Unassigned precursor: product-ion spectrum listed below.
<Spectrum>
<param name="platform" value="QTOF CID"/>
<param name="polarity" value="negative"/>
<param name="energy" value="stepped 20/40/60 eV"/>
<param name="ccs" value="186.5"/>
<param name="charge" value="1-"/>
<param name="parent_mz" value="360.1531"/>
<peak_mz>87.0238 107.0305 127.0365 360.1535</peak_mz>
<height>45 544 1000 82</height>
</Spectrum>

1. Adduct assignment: [M-H]-
2. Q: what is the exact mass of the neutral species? 361.1602
3. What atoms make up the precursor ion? C19H20F2N3O2-
4. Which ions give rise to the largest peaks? 127.0365 C7H5F2-, 107.0305 C7H4F-, 87.0238 C7H3-
5. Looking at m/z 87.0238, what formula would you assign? C7H3-
6. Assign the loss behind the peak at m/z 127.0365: C12H15N3O2
7. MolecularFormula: C19H21F2N3O2
8. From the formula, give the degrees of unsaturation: 10
9. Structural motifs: amide; benzene ring; pyrazole; aryl fluoride
10. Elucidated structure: Cc1ccc(F)c(C(=O)NC2CCOC2c2ccnn2CC2CC2)c1F
